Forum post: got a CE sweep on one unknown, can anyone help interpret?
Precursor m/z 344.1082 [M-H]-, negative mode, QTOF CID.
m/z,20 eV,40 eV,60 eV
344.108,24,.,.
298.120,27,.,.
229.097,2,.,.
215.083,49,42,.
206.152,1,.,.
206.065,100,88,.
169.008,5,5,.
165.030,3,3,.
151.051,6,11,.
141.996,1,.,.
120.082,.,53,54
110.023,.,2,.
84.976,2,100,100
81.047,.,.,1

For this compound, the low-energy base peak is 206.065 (C11H12NOS-) and the high-energy base peak is 84.976 (C3HOS-).
1. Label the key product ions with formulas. 298.120 C16H16N3O3-; 215.083 C12H11N2O2-; 206.065 C11H12NOS-; 151.051 C7H7N2O2-; 120.082 C8H10N-; 84.976 C3HOS-
2. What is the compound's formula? C17H19N3O3S
3. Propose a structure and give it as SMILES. Cc1ccc(NC(=O)C2CSCN2C(=O)c2cc(C)no2)c(C)c1
